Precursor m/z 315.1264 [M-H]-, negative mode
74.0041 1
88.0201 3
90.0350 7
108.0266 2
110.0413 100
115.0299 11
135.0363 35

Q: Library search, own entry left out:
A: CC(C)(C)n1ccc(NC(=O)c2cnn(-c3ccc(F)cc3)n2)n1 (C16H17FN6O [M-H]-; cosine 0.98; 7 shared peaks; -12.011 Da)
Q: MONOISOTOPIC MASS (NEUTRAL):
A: 316.1336
Q: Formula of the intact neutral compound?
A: C16H17FN4O2
Q: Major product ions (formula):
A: 90.0350 C6H4N-
Q: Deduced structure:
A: O=C(NC12CCCC1OCC2)c1cnn(-c2ccc(F)cc2)n1
Q: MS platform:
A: Bruker timsTOF Pro 2
Q: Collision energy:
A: 60 eV
Q: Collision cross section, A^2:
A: 178.9
